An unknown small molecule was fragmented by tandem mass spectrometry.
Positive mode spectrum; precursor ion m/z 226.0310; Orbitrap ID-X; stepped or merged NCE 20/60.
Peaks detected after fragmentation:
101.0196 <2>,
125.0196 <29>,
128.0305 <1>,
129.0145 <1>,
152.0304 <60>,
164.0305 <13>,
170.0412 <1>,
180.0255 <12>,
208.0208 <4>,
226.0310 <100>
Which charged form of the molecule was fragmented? [M+H]+
Which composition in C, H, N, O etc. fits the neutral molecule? C10H5F2NO3
Structure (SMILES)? O=C(O)c1c[nH]c2cc(F)c(F)cc2c1=O
